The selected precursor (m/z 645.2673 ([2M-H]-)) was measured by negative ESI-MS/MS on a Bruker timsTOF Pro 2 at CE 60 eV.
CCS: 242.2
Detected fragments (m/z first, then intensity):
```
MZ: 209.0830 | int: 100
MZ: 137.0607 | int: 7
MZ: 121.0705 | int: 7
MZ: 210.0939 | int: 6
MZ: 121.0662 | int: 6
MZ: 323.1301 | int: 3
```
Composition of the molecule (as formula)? C16H21NO6
Formula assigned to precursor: C32H41N2O12-
Identify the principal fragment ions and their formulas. 137.0607 C8H9O2-; 121.0662 C8H9O-
Which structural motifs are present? carboxylic acid; amide; methoxy; benzene ring; morpholine
Known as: 4-{2-[(3-methoxyphenyl)methoxy]propanoyl}morpholine-3-carboxylic acid
Tentative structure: COc1cccc(COC(C)C(=O)N2CCOCC2C(=O)O)c1
